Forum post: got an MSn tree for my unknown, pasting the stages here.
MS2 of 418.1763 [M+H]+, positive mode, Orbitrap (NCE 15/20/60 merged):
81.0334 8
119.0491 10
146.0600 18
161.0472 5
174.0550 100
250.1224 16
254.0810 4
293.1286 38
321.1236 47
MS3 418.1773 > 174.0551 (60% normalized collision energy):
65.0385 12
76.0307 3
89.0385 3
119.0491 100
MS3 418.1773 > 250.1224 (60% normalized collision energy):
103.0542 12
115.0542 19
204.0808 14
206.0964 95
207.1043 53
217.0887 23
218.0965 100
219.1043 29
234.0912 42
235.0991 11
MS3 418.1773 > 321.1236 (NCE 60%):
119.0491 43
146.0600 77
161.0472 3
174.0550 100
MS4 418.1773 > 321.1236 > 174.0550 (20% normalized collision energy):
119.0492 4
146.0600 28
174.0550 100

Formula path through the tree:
C24H24N3O4+ -(C14H16N2O2)-> C10H8NO2+
C24H24N3O4+ -(C5H7NO)-> C19H17N2O3+ -(C9H9NO)-> C10H8NO2+
formula	C24H23N3O4
smiles	COc1ccc2cc(C(=O)NC(Cc3ccccc3)C(=O)NCc3ccco3)[nH]c2c1
